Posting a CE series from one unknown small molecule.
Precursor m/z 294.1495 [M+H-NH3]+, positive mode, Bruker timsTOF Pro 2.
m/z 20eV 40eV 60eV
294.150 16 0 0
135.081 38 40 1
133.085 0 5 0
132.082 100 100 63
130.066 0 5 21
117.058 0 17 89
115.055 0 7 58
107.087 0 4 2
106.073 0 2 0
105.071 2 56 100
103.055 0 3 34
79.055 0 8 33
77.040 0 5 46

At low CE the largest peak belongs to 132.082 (C9H10N+); by high CE, 105.071 (C8H9+) is largest.
Top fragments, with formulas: 135.081 C9H11O+, 132.082 C9H10N+, 130.066 C9H8N+, 117.058 C8H7N+, 115.055 C9H7+, 105.071 C8H9+, 103.055 C8H7+, 79.055 C6H7+. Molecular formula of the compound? C19H22N2O2. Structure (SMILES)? COc1ccc(C)cc1CC(=O)NC1Cc2ccccc2C1N.
